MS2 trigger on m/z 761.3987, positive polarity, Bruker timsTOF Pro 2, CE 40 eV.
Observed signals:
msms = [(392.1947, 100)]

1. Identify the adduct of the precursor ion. [2M+Na]+
2. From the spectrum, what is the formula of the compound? C21H27N3O3
